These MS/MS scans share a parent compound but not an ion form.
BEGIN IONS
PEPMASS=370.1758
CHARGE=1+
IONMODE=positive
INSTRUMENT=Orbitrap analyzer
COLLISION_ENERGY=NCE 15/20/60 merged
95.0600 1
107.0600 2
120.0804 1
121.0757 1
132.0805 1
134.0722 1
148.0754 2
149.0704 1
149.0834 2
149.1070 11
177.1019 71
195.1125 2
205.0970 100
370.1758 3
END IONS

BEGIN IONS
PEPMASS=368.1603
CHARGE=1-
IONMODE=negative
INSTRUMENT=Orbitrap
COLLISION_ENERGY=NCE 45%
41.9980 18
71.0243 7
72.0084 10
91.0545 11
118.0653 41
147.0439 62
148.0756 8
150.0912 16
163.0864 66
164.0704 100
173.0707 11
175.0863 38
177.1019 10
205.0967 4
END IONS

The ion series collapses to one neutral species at 369.1685 from 370.1758 as [M+H]+, 369.1676 from 368.1603 as [M-H]-.
Identify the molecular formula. C20H23N3O4
What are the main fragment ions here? from the [M-H]- precursor, 175.0863 C10H11N2O-, 164.0704 C9H10NO2-, 163.0864 C9H11N2O-, 118.0653 C8H8N-, 41.9980 CNO-
Predicted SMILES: O=C(Cn1nc2c(cc1=O)CCCCC2)NC(Cc1ccccc1)C(=O)O
